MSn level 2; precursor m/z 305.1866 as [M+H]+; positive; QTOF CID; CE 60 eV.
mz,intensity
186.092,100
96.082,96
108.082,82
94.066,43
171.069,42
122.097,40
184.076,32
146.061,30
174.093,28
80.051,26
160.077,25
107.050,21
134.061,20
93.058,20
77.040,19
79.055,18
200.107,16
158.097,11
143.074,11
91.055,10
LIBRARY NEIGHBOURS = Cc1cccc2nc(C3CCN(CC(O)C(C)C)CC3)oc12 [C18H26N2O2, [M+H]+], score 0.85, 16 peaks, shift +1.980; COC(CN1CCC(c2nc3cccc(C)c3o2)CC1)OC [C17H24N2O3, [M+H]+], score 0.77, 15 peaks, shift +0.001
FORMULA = C17H24N2O3
PRECURSOR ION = C17H25N2O3+
FRAGMENTS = 186.092 C12H12NO+, 171.069 C11H9NO+, 108.082 C7H10N+, 96.082 C6H10N+, 94.066 C6H8N+
GROUPS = alcohol; methoxy; tertiary amine; benzene ring; piperidine
SMILES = n1c(C2CCN(CC(O)COC)CC2)oc2c(C)cccc12
NAME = (2S)-1-methoxy-3-[4-(7-methyl-1,3-benzoxazol-2-yl)piperidin-1-yl]propan-2-ol
